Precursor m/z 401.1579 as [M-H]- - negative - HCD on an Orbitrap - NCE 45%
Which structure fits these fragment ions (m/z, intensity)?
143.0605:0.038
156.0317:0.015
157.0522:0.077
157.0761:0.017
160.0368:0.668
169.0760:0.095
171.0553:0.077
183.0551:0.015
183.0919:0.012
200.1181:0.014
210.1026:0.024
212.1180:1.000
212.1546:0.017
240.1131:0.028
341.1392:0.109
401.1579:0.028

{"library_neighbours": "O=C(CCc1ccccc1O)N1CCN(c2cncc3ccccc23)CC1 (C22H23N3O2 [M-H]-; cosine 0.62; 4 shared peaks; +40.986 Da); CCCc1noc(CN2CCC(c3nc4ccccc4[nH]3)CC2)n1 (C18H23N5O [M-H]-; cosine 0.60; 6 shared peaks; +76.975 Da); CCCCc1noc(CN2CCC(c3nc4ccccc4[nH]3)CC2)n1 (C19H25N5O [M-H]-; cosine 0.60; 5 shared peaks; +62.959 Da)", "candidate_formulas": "C24H20F2N4 (-1.1 ppm), C17H32ClFO5S (+2.2 ppm), C12H31N6O3PS2 (+3.8 ppm), C21H21F3N4O (-3.9 ppm); 60 CHNOPSFCl formulas within 5 ppm", "formula": "C21H21F3N4O", "smiles": "O=C(CN1CCC(c2nc3ccccc3[nH]2)CC1)Nc1ccccc1C(F)(F)F"}
